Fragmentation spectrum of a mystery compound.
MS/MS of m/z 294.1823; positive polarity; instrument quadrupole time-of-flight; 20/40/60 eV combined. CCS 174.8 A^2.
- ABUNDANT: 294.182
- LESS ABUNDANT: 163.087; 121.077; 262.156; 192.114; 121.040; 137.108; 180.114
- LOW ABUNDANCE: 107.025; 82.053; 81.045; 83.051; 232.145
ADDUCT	[M+H]+
NEUTRAL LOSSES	CH4O (methanol) to 262.156
FORMULA	C15H23N3O3
SMILES	c12ncc(C(=O)NC3COCCC3OC)n1CCCCC2
